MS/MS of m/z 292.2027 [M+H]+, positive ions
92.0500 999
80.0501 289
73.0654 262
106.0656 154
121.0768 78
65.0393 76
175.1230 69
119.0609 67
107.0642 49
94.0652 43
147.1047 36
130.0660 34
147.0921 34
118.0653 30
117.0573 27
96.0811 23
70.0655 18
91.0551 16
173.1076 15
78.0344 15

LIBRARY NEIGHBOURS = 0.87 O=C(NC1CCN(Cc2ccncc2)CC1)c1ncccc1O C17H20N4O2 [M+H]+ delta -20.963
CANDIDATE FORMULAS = C13H26FN3O3 (-1.4 ppm), C16H25N3O2 (+2.6 ppm), C11H26ClN7 (+5.5 ppm), C9H22FN9O (+7.9 ppm); 9 CHNOPSFCl formulas within 10 ppm
FORMULA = C16H25N3O2
FRAGMENTS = 121.0768 C7H9N2+; 106.0656 C7H8N+; 92.0500 C6H6N+; 80.0501 C5H6N+; 73.0654 C4H9O+
SMILES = COC(C)(C)C(=O)NC1CCN(Cc2ccncc2)CC1
INSTRUMENT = Bruker timsTOF Pro 2
COLLISION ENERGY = 60 eV
CCS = 171.7
